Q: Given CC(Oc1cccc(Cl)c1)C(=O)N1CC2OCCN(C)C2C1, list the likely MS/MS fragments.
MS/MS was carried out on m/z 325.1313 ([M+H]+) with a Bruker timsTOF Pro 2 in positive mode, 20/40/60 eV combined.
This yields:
- ABUNDANT (over 30%): 112.076; 155.026; 325.132
- LESS ABUNDANT (5 to 30%): 68.049; 91.054; 94.065; 111.000; 120.057; 126.092; 141.103; 143.118
Collision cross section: 174.7
